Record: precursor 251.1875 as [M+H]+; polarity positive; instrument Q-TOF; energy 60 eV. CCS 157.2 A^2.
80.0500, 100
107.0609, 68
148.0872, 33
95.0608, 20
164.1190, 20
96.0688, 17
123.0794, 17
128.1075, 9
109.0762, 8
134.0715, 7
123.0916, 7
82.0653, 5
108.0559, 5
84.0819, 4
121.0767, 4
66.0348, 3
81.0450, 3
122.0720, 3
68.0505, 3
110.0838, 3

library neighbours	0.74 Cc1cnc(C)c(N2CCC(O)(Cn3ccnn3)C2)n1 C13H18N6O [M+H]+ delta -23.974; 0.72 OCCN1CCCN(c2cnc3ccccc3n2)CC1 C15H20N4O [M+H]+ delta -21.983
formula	C13H22N4O
smiles	Cc1cnc(C)c(NC(C)CN2CCOCC2)n1
